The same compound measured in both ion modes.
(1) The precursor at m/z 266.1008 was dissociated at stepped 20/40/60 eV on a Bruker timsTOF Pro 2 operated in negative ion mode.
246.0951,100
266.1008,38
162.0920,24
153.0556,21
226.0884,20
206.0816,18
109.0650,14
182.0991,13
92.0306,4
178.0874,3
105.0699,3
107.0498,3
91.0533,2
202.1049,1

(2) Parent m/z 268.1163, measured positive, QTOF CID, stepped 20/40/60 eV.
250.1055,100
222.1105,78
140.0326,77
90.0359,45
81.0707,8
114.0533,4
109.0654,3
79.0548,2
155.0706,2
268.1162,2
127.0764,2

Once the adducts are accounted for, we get 267.1081 from 266.1008 as [M-H]-, 267.1090 from 268.1163 as [M+H]+.
- what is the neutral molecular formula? C11H16F3NO3
- Formula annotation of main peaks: from the [M-H]- precursor, 246.0951 C11H14F2NO3-; 226.0884 C11H13FNO3-; 206.0816 C11H12NO3-; 162.0920 C10H12NO-; 153.0556 C8H9O3-
- Structure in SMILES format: CN(CC(F)(F)F)C(=O)C1CCCC(C(=O)O)C1
